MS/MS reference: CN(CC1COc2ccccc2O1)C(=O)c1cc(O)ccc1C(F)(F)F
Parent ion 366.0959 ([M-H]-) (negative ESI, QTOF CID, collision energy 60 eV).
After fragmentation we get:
73.008;10 = C6H-
93.015;23
108.022;44 = C6H4O2-
109.030;81 = C6H5O2-
113.021;13 = C6H3F2-
121.010;36 = C7H2FO-
140.009;9
141.016;76 = C7H3F2O-
160.015;100 = C7H3F3O-
173.028;10
188.052;14
210.036;11
216.047;18
221.029;13 = C11H5F2NO2-
236.053;15 = C12H8F2NO2-
256.059;31 = C12H9F3NO2-
CCS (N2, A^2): 185.8
